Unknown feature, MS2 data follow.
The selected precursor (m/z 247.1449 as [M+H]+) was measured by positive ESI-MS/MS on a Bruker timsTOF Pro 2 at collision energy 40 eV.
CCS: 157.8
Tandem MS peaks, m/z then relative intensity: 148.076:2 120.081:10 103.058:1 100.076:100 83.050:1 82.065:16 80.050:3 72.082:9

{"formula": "C14H18N2O2", "smiles": "CC1OCCNC1C(=O)N1CCc2ccccc21", "name": "1-[(2R,3S)-2-methylmorpholine-3-carbonyl]-2,3-dihydro-1H-indole"}
